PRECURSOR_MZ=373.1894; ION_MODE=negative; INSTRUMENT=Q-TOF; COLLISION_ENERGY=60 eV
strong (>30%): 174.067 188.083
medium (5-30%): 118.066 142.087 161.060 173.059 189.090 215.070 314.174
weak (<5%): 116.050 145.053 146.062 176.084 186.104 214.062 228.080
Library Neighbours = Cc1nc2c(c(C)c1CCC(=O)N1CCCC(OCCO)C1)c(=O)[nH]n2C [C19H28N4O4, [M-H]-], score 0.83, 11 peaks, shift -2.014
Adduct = [M-H]-
Formula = C19H26N4O4
Precursor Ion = C19H25N4O4-
Fragments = 188.083 C10H10N3O-, 174.067 C9H8N3O-, 118.066 C8H8N-
Smiles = O=C(CCc1c(C)nc2c(c1C)c(=O)[nH]n2C)N1CCCC(C(=O)O)C1C
